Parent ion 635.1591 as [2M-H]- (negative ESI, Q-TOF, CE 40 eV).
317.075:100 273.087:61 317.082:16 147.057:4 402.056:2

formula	C13H13F3N2O4
smiles	OC(=O)c1ccc(C(=O)N2CCOC(C(F)(F)F)C2C)cn1
